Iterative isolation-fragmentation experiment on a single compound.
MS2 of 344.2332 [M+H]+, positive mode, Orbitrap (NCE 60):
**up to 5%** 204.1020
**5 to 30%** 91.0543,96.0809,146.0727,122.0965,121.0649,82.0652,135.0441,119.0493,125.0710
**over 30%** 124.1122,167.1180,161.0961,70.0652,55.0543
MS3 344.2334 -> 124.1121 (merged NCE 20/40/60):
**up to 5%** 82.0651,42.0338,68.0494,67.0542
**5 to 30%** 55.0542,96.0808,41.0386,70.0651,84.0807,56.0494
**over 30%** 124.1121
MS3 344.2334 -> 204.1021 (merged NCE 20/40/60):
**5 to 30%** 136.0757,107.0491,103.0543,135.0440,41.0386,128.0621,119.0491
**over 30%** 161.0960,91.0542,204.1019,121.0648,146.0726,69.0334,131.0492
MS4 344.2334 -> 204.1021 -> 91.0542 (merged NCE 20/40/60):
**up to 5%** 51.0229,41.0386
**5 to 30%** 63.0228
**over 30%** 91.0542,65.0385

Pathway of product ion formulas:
C20H30N3O2+ -(C12H16N2O2)-> C8H14N+
C20H30N3O2+ -(C8H16N2)-> C12H14NO2+ -(C5H7NO2)-> C7H7+
1. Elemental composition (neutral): C20H29N3O2
2. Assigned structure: COc1ccc(C2CCN(C(=O)NC3CCN(C4CC4)CC3)C2)cc1
